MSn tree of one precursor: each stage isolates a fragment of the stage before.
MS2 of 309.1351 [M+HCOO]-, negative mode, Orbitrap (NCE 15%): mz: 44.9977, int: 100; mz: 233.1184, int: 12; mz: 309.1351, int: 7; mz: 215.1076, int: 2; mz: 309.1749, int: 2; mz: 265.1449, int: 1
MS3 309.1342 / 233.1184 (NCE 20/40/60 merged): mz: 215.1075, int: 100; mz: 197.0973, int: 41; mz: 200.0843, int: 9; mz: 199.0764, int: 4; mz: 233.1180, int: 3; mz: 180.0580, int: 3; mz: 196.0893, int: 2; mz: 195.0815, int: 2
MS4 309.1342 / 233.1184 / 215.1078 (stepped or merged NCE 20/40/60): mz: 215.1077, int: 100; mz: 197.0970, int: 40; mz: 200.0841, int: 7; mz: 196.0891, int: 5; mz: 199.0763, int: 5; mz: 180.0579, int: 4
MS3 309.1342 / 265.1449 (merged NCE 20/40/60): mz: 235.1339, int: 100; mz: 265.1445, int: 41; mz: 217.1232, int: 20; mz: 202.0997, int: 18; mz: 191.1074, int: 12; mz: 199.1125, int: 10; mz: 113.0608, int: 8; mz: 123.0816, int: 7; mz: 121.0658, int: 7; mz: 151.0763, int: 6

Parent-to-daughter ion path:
C16H21O6-, minus C2H4O3 gives C14H17O3-, minus H2O gives C14H15O2-
C16H21O6-, minus CO2 gives C15H21O4-
Question: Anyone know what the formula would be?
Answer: C15H20O4
Question: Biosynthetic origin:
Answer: Terpenoids / Sesquiterpenoids
Question: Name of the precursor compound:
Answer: (3S,6S,7R)-illudin S
Question: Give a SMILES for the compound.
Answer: CC1=C2C(=CC(C)(CO)C2O)C(=O)C(C)(O)C12CC2
